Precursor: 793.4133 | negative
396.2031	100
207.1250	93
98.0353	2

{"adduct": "[2M-H]-", "formula": "C21H27N5O3", "smiles": "Cn1c(C2C(C3CC3)CCN2C(=O)NCc2ccc3c(c2)COCC3)n[nH]c1=O", "instrument": "Bruker timsTOF Pro 2", "collision_energy": "20/40/60 eV combined", "ccs": "269.1"}
